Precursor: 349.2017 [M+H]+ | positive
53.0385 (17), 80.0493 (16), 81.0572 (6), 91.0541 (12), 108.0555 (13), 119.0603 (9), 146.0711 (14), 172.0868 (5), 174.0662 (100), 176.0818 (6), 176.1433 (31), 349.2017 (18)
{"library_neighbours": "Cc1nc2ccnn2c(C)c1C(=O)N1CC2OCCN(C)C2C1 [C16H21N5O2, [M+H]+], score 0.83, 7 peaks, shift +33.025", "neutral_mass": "348.1950", "formula": "C21H24N4O", "fragments": "176.1433 C12H18N+, 174.0662 C9H8N3O+, 146.0711 C8H8N3+, 80.0493 C5H6N+, 53.0385 C4H5+", "rdbe": "12", "smiles": "Cc1nc2ccnn2c(C)c1C(=O)N1CCCC(c2ccccc2)CC1", "instrument": "Orbitrap ID-X, MSn scans merged into one pseudo-MS2", "collision_energy": "stepped or merged NCE 20/30/40/45/60"}
